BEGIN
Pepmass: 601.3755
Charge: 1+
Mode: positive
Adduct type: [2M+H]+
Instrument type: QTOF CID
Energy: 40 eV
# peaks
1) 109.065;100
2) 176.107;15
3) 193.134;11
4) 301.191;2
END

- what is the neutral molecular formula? C18H24N2O2
- Top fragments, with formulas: 193.134 C11H17N2O+; 176.107 C11H14NO+; 109.065 C7H9O+
- Proposed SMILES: o1c(CC)ccc1CNCc1cccc(NC(=O)C(C)C)c1
- State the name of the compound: N-[3-({[(5-ethylfuran-2-yl)methyl]amino}methyl)phenyl]-2-methylpropanamide
